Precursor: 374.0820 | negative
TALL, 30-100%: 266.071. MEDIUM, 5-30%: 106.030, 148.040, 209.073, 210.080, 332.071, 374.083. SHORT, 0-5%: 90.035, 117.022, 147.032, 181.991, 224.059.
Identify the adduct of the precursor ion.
[M-H]-
What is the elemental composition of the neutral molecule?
C17H17N3O5S
Does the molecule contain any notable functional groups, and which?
amide, lactam, sulfonamide, benzene ring
Can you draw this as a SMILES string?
CN(C)S(=O)(=O)c1cccc(NC(=O)c2ccc3c(c2)OCC(=O)N3)c1
MS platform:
Bruker timsTOF Pro 2
Which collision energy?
40 eV
Collision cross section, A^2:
191.5
